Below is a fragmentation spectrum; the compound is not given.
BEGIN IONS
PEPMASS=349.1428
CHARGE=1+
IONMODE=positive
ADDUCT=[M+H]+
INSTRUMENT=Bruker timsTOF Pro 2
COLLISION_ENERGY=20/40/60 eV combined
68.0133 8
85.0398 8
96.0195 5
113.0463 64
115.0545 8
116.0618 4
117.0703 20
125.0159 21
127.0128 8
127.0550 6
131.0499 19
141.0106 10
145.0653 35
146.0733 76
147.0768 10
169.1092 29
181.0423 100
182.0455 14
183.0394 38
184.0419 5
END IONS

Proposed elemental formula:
C17H21ClN4O2
Elucidated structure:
CC(C)(C)n1cc(C(=O)NC2CCCOc3c(Cl)cccc32)nn1
Annotated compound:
1-tert-butyl-N-(9-chloro-2,3,4,5-tetrahydro-1-benzoxepin-5-yl)-1H-1,2,3-triazole-4-carboxamide
